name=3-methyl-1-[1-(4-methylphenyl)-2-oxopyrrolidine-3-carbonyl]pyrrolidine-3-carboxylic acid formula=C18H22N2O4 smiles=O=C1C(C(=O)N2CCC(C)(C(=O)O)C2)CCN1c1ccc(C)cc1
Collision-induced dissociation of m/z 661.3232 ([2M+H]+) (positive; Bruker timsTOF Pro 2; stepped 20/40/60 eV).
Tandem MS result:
130.0876:2[C6H12NO2+] 285.1596:23[C17H21N2O2+] 331.1653:100[C18H23N2O4+]
Collision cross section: 241.5
